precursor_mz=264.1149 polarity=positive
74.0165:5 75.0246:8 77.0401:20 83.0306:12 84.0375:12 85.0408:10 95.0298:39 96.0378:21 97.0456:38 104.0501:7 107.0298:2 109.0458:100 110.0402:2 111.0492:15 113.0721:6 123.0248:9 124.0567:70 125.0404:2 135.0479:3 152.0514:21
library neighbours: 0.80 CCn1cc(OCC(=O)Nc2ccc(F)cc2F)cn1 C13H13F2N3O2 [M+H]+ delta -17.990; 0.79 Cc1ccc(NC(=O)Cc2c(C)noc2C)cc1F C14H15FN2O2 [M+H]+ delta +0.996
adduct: [M+H]+
candidate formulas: C8H17F4N3S (-1.2 ppm), C13H14FN3O2 (+2.4 ppm), C11H19FNO3P (-3.9 ppm), C7H16F3N3O4 (-6.3 ppm); 15 CHNOPSFCl formulas within 10 ppm
formula: C13H14FN3O2
smiles: CCn1cc(OCC(=O)Nc2cccc(F)c2)cn1
name: 2-[(1-ethyl-1H-pyrazol-4-yl)oxy]-N-(3-fluorophenyl)acetamide
instrument: Bruker timsTOF Pro 2
collision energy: 60 eV
ccs: 166.0
